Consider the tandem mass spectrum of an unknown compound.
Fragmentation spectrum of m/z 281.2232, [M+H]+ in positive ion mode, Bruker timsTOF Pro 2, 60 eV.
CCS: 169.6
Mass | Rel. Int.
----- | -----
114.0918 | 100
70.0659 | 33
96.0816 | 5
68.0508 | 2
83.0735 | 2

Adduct [M+H]+ -> M = 281.2232 - 1.0073 = 280.2159 Da
The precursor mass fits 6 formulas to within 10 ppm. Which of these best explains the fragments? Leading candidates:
C9H28N8S +0.6 ppm, 95%
C16H28N2O2 +3.0 ppm, 100%
C9H25FN8O +8.5 ppm, 95%
C11H26F2N6 -9.9 ppm, 95%
Formula C16H28N2O2 matches the most product ion signal (+3.0 ppm, 4 rings plus double bonds).
Main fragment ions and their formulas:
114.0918 C6H12NO+, loss of C10H17NO
96.0816 C6H10N+, loss of C10H19NO2
70.0659 C4H8N+, loss of C12H21NO2; pyrrolinium (proline/pyrrolidine immonium)
Give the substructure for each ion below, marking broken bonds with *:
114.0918 *C1CCCN1CCO
96.0816 *CCN1CCCC1*
Best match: O=C(C1CCCN1CCO)N1CCCC1C1CCCC1 [C16H28N2O2]
